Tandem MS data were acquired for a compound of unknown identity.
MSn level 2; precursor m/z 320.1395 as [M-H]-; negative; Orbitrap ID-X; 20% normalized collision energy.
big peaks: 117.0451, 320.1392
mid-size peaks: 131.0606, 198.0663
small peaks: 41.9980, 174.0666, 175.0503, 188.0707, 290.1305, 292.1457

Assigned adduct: [M-H]-. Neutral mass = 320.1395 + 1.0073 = 321.1468 Da.
Mass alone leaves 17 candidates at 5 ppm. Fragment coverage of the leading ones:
C14H20ClN7 -0.3 ppm, 89%
C9H17F2N9O2 -1.7 ppm, 88%
C12H16FN9O +1.8 ppm, 89%
C19H19N3O2 -3.0 ppm, 97%
C10H21FN7O2P -3.3 ppm, 93%
Looks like C19H19N3O2 is the answer: fragments fit, -3.0 ppm, RDBE 12.
Fragment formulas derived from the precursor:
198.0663 C11H8N3O-, loss of C8H10O
188.0707 C11H10NO2-, loss of C8H8N2
174.0666 C9H8N3O-, loss of C10H10O
131.0606 C8H7N2-, loss of C11H11NO2
117.0451 C7H5N2-, loss of C12H13NO2
41.9980 CNO-, loss of C18H18N2O; cyanate
Candidate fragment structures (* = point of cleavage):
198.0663 *C(*)CNC(=O)Cn1cnc2ccccc21
188.0707 *C(=O)NCC1Cc2ccccc2CO1
174.0666 *NC(=O)Cn1cnc2ccccc21
131.0606 *Cn1cnc2ccccc21
Correct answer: c1nc2ccccc2n1CC(=O)NCC1Cc2ccccc2CO1 with formula C19H19N3O2
